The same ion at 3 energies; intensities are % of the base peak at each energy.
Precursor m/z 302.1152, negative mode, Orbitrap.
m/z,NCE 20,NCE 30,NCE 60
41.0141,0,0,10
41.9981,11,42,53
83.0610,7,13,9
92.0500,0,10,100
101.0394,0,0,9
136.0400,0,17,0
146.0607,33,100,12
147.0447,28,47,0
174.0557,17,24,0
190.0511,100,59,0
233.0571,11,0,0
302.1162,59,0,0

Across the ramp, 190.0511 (C10H8NO3-) is the base peak at the low end and 92.0500 (C6H6N-) at the high end.
{"adduct": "[M-H]-", "fragments": "190.0511 C10H8NO3-; 174.0557 C10H8NO2-; 147.0447 C9H7O2-; 146.0607 C9H8NO-; 136.0400 C7H6NO2-; 92.0500 C6H6N-; 83.0610 C4H7N2-; 41.9981 CNO-", "formula": "C15H17N3O4", "smiles": "CC(C)c1noc(CCC(=O)Nc2ccc(C(=O)O)cc2)n1"}
